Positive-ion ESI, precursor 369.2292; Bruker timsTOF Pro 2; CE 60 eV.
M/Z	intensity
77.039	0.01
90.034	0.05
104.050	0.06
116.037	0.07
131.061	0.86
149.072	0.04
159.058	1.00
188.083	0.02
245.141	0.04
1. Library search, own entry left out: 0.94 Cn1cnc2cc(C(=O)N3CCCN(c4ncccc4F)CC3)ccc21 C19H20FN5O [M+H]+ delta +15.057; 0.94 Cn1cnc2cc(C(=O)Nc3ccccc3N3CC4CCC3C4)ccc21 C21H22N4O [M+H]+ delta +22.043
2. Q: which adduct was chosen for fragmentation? [M+H]+
3. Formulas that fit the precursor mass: C21H28N4O2 (+1.9 ppm), C17H33FO7 (+2.4 ppm), C19H33N2O3P (-2.6 ppm), C17H24N10 (+9.2 ppm); 41 CHNOPSFCl formulas within 10 ppm
4. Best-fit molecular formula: C21H28N4O2
5. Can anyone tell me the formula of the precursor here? C21H29N4O2+
6. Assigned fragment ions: 245.141 C13H17N4O+, 159.058 C9H7N2O+, 149.072 C8H9N2O+, 131.061 C8H7N2+, 116.037 C7H4N2+, 104.050 C7H6N+, 90.034 C6H4N+
7. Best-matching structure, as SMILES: Cn1cnc2cc(C(=O)N3CCN(C(=O)CC4CCCCC4)CC3)ccc21
8. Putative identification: 2-cyclohexyl-1-[4-(1-methyl-1H-1,3-benzodiazole-5-carbonyl)piperazin-1-yl]ethan-1-one
